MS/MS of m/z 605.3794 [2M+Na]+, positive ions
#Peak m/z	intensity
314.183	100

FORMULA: C16H25N3O2
INSTRUMENT: Bruker timsTOF Pro 2
COLLISION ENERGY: stepped 20/40/60 eV
CCS: 236.3
